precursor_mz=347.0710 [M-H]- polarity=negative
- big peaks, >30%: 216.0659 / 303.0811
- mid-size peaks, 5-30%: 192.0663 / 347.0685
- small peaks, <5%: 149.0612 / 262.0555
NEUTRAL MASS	348.0780
CANDIDATE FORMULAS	C16H16N2O5S (+0.8 ppm), C12H19ClF2O7 (-1.3 ppm), C9H11ClF2N10O (+2.5 ppm), C13H14F2N2O7 (+3.9 ppm); 113 CHNOPSFCl formulas within 10 ppm
FORMULA	C16H16N2O5S
SMILES	O=C(NCCc1nc(C(=O)O)cs1)c1ccc2c(c1)OCCCO2
INSTRUMENT	Bruker timsTOF Pro 2
COLLISION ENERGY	stepped 20/40/60 eV
CCS	201.2
